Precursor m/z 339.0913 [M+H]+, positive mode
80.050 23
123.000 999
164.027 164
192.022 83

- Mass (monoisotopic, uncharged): 338.0833
- Which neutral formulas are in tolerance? C16H16ClFN2O3 (+2.0 ppm), C12H9F3N8O (-3.3 ppm), C11H17Cl2FN6O (+4.5 ppm), C9H10F4N8O2 (-6.7 ppm), C7H17F3N6O2S2 (+10.0 ppm); 105 CHNOPSFCl formulas within 10 ppm
- Elemental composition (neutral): C16H16ClFN2O3
- Anyone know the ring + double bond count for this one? 9
- Can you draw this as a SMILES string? Cn1c(C(=O)N2CCC(C(F)C(=O)O)C2)c(Cl)c2ccccc21
- Which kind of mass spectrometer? Bruker timsTOF Pro 2
- Which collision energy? 60 eV
- Collision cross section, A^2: 173.0
